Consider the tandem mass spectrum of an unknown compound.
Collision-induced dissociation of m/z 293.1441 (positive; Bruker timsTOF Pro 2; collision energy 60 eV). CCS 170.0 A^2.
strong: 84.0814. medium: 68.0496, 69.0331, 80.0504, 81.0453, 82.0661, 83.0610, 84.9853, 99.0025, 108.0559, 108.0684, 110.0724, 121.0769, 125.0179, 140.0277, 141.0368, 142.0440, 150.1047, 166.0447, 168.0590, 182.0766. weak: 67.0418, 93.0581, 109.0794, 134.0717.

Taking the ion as [M+H]+, the neutral mass is 293.1441 - 1.0073 = 292.1368 Da.
Within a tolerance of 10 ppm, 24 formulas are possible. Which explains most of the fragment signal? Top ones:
C11H21FN4O2S -0.3 ppm, 99%
C12H25N2O2PS -2.1 ppm, 100%
C14H20N4OS +3.6 ppm, 100%
Coverage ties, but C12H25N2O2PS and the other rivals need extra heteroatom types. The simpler C14H20N4OS is right (+3.6 ppm; RDBE 7).
Main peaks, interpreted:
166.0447 C7H8N3S+, loss of C7H13NO
142.0440 C5H8N3S+, loss of C9H13NO
140.0277 C5H6N3S+, loss of C9H15NO
125.0179 C5H5N2S+, loss of C9H16N2O
110.0724 C5H8N3+, loss of C9H13NOS
108.0559 C5H6N3+, loss of C9H15NOS
84.0814 C5H10N+, loss of C9H11N3OS
With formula C14H20N4OS, the structure that explains the spectrum is N(C(=O)C(C)Sc1nnc(C2CC2)n1C1CC1)C1CC1.
Spatial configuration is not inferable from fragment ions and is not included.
